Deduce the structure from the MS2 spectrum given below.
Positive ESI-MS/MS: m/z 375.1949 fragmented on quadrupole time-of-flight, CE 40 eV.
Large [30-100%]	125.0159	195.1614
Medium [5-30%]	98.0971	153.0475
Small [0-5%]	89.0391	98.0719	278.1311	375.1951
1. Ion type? [M+H]+
2. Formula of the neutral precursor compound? C20H27ClN4O
3. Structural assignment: Cc1nc(C)n(CC2CCCN(C(=O)C(C)Cc3ccccc3Cl)C2)n1
